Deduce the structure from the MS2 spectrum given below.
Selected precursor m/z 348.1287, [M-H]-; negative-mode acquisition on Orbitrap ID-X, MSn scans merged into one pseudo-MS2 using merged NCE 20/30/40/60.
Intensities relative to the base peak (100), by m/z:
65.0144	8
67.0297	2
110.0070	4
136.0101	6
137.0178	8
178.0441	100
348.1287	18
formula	C19H19N5S
groups	benzene ring, thiophene, imidazole, pyrimidine
smiles	Cc1nc(NCc2ccccc2Cn2ccnc2)c2c(C)csc2n1
